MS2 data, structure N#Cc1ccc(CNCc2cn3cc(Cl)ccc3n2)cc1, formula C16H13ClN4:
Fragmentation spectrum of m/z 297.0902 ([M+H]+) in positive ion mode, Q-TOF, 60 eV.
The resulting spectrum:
# intense, 30-100%
111.9950,139.0063
# moderate, 5-30%
76.0181,103.0296,165.0221
CCS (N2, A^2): 162.9
